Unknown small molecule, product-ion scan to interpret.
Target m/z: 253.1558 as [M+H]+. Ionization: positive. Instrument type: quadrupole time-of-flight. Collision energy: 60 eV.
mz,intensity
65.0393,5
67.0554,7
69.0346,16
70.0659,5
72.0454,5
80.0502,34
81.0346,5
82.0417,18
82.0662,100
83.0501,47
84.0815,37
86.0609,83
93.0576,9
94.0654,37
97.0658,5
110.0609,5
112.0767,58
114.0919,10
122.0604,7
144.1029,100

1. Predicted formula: C13H20N2O3
2. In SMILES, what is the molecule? COC1CC(CO)N(Cc2ncc(C3CC3)o2)C1
